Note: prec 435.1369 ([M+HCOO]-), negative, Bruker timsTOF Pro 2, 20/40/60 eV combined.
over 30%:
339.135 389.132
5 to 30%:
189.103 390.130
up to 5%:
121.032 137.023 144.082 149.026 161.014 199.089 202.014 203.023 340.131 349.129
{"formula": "C20H20F2N2O4", "smiles": "CN(C(=O)NCc1cc2c(cc1OC(F)F)OCO2)C1CCc2ccccc21"}
